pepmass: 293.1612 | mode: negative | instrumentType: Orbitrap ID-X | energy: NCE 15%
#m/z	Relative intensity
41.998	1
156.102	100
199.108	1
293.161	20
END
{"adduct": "[M-H]-", "candidate_formulas": "C9H23ClN8O (+0.5 ppm), C13H26O7 (+2.1 ppm), C14H22N4O3 (-2.4 ppm); 7 CHNOPSFCl formulas within 5 ppm", "formula": "C14H22N4O3", "smiles": "Cc1[nH]ncc1CNC(=O)N1CCCCC1CCC(=O)O"}
